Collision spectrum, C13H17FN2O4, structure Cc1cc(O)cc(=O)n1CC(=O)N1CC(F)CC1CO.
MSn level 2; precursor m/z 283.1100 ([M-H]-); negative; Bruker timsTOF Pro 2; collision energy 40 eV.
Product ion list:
92.0503 11
94.0300 7
96.0453 16
120.0456 14
122.0248 21
136.0409 100
149.0122 5
164.0356 97
